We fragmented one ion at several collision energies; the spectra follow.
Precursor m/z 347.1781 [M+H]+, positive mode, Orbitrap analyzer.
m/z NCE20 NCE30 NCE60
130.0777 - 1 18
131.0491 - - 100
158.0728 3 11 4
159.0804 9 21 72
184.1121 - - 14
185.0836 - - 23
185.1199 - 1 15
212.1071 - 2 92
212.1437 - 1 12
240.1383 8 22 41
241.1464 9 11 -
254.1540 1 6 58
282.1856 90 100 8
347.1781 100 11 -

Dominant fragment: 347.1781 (C19H27N2O2S+) at low energy, 131.0491 (C9H7O+) at high energy.
Fragment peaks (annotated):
282.1856 C19H24NO+; 254.1540 C17H20NO+; 241.1464 C16H19NO+; 240.1383 C16H18NO+; 212.1437 C15H18N+; 212.1071 C14H14NO+; 185.1199 C13H15N+; 185.0836 C12H11NO+
Q: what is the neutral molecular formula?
C19H26N2O2S
SMILES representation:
N=S1(=O)CCCC2(CCCN2C(=O)c2cccc(C3CCC3)c2)C1
